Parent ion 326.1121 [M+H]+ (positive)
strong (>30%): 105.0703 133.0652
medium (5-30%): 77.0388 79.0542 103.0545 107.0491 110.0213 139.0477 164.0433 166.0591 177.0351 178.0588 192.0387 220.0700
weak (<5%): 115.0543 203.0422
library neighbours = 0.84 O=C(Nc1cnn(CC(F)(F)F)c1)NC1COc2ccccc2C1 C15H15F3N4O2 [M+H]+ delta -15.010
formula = C15H14F3N3O2
rdbe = 9
smiles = O=C(Nc1cnn(CC(F)(F)F)c1)C1COc2ccccc2C1
instrument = Bruker timsTOF Pro 2
collision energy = 40 eV
ccs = 173.5
